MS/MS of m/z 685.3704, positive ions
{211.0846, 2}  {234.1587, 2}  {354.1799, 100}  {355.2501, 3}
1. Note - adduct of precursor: [2M+Na]+
2. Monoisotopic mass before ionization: 331.1896
3. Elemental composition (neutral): C18H25N3O3
4. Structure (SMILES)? CC1CCC(O)CN1C(=O)CN1CCC(c2ccccc2)NC1=O
5. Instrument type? Bruker timsTOF Pro 2
6. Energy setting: 60 eV
7. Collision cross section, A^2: 256.6
